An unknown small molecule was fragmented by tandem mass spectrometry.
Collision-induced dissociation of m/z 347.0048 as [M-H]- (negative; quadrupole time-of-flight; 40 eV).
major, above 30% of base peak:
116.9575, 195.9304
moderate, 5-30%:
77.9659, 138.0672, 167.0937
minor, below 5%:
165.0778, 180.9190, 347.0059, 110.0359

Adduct [M-H]- -> M = 347.0048 + 1.0073 = 348.0121 Da
formula_candidates=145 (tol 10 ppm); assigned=C11H13ClN4O3S2; error=+0.9 ppm; rdbe=7
Breaking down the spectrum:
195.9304 C4H3ClNO2S2-, loss of C7H9N3O
167.0937 C7H11N4O-, loss of C4HClO2S2
138.0672 C6H8N3O-, loss of C5H4ClNO2S2
116.9575 C4H2ClS-, loss of C7H10N4O3S
77.9659 NO2S-, loss of C11H12ClN3OS
Top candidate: 5-{1-[(3-chlorothiophen-2-yl)sulfonyl]piperidin-4-yl}-2,3-dihydro-1H-1,2,4-triazol-3-one, C11H13ClN4O3S2, SMILES S(=O)(=O)(c1sccc1Cl)N1CCC(c2nc(=O)[nH][nH]2)CC1
